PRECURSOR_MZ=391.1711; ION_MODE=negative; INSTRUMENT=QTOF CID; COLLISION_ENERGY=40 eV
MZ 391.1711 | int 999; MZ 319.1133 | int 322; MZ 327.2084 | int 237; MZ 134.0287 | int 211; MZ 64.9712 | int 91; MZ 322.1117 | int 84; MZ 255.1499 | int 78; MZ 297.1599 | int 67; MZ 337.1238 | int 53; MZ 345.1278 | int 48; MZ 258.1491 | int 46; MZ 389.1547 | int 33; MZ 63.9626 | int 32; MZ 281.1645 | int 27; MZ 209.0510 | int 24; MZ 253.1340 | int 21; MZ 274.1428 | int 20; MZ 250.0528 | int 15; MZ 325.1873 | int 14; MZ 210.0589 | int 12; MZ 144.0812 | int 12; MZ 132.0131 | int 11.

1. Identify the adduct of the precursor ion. [M-H]-
2. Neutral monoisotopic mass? 392.1770
3. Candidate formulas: C13H25F5N6S (+0.6 ppm), C17H27ClF2N4O2 (-1.7 ppm), C20H28N2O4S (+3.6 ppm), C20H31F3S2 (-9.1 ppm); 105 CHNOPSFCl formulas within 10 ppm
4. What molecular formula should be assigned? C20H28N2O4S
5. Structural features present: amide; sulfonamide; benzene ring; pyrrolidine
6. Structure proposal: CCOC1CC2(CCN(C(=O)c3cccc(S(=O)(=O)NCC4CC4)c3)C2)C1
7. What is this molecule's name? N-(cyclopropylmethyl)-3-{2-ethoxy-6-azaspiro[3.4]octane-6-carbonyl}benzene-1-sulfonamide
